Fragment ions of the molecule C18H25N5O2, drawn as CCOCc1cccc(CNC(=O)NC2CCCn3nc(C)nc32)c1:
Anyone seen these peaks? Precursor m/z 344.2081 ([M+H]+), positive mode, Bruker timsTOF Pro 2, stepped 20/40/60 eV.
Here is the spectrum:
minor [≤ 5 %]	69.045 [C3H5N2+]	77.039 [C6H5+]	79.055 [C6H7+]	103.055 [C8H7+]	179.094 [C8H11N4O+]
moderate [5–30 %]	68.050 [C4H6N+]	105.070 [C8H9+]	120.081 [C8H10N+]	298.167 [C16H20N5O+]	344.209 [C18H26N5O2+]
major [> 30 %]	136.088 [C7H10N3+]	153.114 [C7H13N4+]
